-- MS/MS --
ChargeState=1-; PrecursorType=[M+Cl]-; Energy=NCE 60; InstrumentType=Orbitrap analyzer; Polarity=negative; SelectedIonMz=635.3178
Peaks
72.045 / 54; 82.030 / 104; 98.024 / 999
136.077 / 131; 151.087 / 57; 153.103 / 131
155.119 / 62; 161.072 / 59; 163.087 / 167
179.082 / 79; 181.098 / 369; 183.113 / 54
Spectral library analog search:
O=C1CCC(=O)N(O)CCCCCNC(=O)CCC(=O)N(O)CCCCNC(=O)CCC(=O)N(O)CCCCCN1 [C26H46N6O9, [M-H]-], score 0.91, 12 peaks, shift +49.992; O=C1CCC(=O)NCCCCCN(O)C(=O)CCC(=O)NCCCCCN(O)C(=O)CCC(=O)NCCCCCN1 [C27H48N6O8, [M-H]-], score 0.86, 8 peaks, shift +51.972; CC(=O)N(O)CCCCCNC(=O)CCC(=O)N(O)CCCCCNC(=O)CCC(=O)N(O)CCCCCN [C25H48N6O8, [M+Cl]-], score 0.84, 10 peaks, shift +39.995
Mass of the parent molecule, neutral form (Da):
600.3483
Possible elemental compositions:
C27H48N6O9 (+0.2 ppm), C30H59Cl2FN2S2 (+0.5 ppm), C36H53FO2S2 (+2.2 ppm), C26H51F2N4O7P (+3.4 ppm); 146 CHNOPSFCl formulas within 5 ppm
Neutral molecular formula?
C27H48N6O9
Which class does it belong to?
Macrolactams
Identify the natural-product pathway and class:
Amino acids and Peptides; Oligopeptides; Cyclic peptides
Structural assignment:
C1(=O)CCC(=O)N(O)CCCCCNC(=O)CCC(=O)N(O)CCCCCNC(=O)CCC(=O)N(O)CCCCCN1
What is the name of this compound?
Nocardamine
Occurrence, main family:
Streptomycetaceae
